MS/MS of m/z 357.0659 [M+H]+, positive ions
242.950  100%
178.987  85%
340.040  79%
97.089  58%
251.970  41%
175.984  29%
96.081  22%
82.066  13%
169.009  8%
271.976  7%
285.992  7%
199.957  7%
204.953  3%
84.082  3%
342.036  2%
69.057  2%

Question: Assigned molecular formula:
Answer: C13H16ClF3N2O2S
Question: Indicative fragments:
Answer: 84.082 = tetrahydropyridinium (piperidine type)
Question: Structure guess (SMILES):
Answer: NCC1CCN(S(=O)(=O)c2ccc(Cl)cc2C(F)(F)F)CC1
Question: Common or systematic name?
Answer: 1-{1-[4-chloro-2-(trifluoromethyl)benzenesulfonyl]piperidin-4-yl}methanamine
Question: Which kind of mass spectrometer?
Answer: Bruker timsTOF Pro 2
Question: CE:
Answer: 40 eV
